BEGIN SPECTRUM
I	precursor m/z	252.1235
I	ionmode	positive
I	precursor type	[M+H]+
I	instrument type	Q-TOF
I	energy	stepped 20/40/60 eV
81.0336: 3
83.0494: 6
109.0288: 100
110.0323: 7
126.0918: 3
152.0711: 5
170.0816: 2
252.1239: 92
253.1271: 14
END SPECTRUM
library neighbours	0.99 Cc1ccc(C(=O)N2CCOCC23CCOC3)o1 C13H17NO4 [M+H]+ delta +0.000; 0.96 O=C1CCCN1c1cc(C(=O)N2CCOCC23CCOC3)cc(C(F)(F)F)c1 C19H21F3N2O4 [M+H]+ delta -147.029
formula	C13H17NO4
smiles	Cc1ccoc1C(=O)N1CCOCC12CCOC2
